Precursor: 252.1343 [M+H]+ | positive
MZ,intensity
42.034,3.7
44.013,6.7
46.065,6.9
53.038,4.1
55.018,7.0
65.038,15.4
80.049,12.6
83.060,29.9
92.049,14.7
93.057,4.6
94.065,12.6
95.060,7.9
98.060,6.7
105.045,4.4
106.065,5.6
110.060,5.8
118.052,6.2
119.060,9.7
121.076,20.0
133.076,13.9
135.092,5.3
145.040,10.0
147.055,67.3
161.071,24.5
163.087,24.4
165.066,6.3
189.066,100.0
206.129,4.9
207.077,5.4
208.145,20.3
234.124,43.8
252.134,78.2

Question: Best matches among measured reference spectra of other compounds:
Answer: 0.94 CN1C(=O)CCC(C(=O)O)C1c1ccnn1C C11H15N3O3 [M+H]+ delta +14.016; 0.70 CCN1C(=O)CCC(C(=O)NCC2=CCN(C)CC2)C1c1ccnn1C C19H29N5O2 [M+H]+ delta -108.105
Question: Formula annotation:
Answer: C12H17N3O3
Question: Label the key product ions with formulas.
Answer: 234.124 C12H16N3O2+; 189.066 C10H9N2O2+; 161.071 C9H9N2O+; 147.055 C8H7N2O+; 83.060 C4H7N2+
Question: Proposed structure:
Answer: CCN1C(=O)CCC(C(=O)O)C1c1ccnn1C
Question: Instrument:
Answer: Orbitrap ID-X, MSn scans merged into one pseudo-MS2
Question: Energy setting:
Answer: NCE 20/30/40/60 merged
